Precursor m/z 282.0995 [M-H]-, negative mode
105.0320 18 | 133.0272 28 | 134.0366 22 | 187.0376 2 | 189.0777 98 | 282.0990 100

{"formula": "C14H13N5O2", "fragments": "189.0777 C9H9N4O-, 134.0366 C6H4N3O-", "rdbe": "11", "groups": "pyridine; pyrazole", "smiles": "Cn1cc(C2CC2c2nc(-c3cncc(O)c3)no2)cn1", "instrument": "Bruker timsTOF Pro 2", "collision_energy": "20/40/60 eV combined", "ccs": "196.1"}
